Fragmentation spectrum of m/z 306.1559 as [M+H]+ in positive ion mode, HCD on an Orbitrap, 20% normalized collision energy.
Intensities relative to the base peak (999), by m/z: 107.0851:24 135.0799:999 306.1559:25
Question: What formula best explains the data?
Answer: C14H19N5O3
Question: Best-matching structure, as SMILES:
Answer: CCOc1ccccc1CNCCNC(=O)c1nonc1N
